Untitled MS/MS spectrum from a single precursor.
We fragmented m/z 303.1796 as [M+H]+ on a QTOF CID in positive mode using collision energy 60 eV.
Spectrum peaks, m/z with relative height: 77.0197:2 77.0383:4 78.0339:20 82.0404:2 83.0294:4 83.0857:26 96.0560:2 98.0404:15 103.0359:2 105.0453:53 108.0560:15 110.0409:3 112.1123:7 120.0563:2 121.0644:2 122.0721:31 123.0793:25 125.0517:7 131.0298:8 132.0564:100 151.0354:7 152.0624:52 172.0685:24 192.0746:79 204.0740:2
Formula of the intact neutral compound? C14H21F3N4
Putative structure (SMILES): FC(F)(F)C1CCCn2c(CNC3CCCCC3)nnc21
Name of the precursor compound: N-{[8-(trifluoromethyl)-5H,6H,7H,8H-[1,2,4]triazolo[4,3-a]pyridin-3-yl]methyl}cyclohexanamine
